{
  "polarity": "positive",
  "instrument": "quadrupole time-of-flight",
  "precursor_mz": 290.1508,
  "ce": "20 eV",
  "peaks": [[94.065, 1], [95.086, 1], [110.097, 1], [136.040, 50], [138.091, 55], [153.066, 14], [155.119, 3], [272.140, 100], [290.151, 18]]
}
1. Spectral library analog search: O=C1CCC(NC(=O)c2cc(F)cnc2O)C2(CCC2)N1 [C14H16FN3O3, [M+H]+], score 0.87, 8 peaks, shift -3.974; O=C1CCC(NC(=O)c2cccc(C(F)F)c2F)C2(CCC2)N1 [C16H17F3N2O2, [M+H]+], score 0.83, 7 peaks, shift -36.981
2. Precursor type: [M+H-NH3]+
3. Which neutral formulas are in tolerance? C15H22N4O3 (+2.9 ppm), C13H24F2N4S (+3.6 ppm), C15H22F4N2 (-6.0 ppm), C10H20F2N8O (-9.0 ppm); 16 CHNOPSFCl formulas within 10 ppm
4. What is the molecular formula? C15H22N4O3
5. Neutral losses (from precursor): H2O (water) to 272.140
6. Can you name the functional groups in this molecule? urea; benzene ring
7. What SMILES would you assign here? O=C(N)Nc1ccc(C(C)NC(=O)NCC2CCCO2)cc1
